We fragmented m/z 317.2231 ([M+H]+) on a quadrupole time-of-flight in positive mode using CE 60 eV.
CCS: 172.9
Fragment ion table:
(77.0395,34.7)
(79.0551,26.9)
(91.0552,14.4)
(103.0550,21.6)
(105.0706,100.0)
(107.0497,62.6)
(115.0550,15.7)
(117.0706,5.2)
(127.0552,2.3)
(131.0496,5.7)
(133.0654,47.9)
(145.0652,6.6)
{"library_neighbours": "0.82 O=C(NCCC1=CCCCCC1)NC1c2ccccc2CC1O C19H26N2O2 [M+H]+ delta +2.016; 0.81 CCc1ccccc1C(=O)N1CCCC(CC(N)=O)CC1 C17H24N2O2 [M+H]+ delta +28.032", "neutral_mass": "316.2151", "formula": "C19H28N2O2", "fragments": "133.0654 C9H9O+, 115.0550 C9H7+, 107.0497 C7H7O+, 105.0706 C8H9+, 103.0550 C8H7+, 91.0552 C7H7+, 79.0551 C6H7+, 77.0395 C6H5+", "smiles": "OCC1COc2ccccc2C1NC1CCN(CC2CC2)CC1"}
